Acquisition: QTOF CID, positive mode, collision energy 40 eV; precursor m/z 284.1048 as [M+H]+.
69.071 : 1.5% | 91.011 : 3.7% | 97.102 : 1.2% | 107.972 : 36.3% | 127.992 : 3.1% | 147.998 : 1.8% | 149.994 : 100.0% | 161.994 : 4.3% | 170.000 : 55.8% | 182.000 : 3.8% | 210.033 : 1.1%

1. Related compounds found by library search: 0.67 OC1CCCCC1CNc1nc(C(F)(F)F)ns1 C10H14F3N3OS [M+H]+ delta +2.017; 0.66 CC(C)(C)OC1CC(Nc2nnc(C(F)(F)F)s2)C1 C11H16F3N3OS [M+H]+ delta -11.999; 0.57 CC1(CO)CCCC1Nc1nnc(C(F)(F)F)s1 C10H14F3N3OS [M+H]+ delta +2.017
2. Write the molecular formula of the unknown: C10H16F3N3OS
3. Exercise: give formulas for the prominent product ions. 182.000 C4H3F3N3S+; 170.000 C3H3F3N3S+; 161.994 C4H2F2N3S+; 149.994 C3H2F2N3S+
4. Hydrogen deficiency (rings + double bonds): 3
5. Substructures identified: alcohol; trifluoromethyl
6. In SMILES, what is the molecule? CC(C)(C)CC(CO)Nc1nc(C(F)(F)F)ns1
